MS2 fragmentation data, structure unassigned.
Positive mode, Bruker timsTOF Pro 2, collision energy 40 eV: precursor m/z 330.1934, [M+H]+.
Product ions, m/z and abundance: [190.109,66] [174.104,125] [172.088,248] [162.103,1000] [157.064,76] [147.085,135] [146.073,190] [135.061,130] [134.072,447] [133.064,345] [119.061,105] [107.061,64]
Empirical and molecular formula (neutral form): C17H23N5O2
Structural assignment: CCc1nnnn1-c1ccccc1NC(=O)COC1CCCCC1
Compound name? 2-(cyclohexyloxy)-N-[2-(5-ethyl-1H-1,2,3,4-tetrazol-1-yl)phenyl]acetamide
